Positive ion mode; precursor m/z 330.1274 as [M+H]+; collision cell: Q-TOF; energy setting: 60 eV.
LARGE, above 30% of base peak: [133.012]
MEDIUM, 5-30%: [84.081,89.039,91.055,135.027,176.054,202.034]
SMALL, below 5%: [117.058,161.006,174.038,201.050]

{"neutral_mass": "329.1198", "formula": "C17H19N3O2S", "smiles": "Cc1nc(-c2ccccc2)c(C(=O)NC2CCCCNC2=O)s1"}
